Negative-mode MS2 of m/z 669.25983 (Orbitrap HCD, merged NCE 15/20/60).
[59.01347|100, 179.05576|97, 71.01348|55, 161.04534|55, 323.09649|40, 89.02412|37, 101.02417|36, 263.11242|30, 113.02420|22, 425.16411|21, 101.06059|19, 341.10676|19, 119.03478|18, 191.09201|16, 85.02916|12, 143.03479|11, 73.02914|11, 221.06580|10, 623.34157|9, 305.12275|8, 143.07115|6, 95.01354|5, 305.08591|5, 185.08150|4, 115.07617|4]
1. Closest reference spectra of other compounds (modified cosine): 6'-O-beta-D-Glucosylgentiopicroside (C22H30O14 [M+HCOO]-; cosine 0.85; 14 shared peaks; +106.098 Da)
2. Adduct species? [M+HCOO]-
3. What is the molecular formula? C27H44O16
4. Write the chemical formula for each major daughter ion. 323.09649 C12H19O10-, 263.11242 C11H19O7-, 179.05576 C6H11O6-, 161.04534 C6H9O5-, 101.02417 C4H5O3-, 89.02412 C3H5O3-, 71.01348 C3H3O2-, 59.01347 C2H3O2-
5. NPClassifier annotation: Terpenoids; Monoterpenoids
6. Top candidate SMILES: CC(C)CC(=O)OC1OC=C(COC2OC(COC3OC(CO)C(O)C(O)C3O)C(O)C(O)C2O)C2CC(O)C(CO)C12
7. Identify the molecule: Kanokoside D
8. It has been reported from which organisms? Valeriana officinalis, Valeriana fauriei
